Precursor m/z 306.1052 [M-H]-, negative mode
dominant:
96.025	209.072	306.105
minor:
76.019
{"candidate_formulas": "C20H18ClN (-1.0 ppm), C18H14FN3O (+1.3 ppm), C7H17ClF3N7O (-3.4 ppm), C8H20F3N5S2 (+4.1 ppm); 40 CHNOPSFCl formulas within 10 ppm", "formula": "C18H14FN3O", "rdbe": "13", "smiles": "O=C(Nc1ccc(Cc2ccncc2)cc1)c1ccncc1F", "instrument": "Bruker timsTOF Pro 2", "collision_energy": "20 eV", "ccs": "178.8"}
